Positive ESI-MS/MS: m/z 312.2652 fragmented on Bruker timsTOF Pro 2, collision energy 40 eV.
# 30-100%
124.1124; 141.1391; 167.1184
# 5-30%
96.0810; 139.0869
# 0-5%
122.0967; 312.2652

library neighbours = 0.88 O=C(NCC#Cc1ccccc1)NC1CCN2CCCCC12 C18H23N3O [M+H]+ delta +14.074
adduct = [M+H]+
formula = C17H33N3O2
fragments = 167.1184 C9H15N2O+, 141.1391 C8H17N2+, 139.0869 C7H11N2O+, 124.1124 C8H14N+, 96.0810 C6H10N+
smiles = CC(C)C(O)C(C)(C)CNC(=O)NC1CCN2CCCCC12
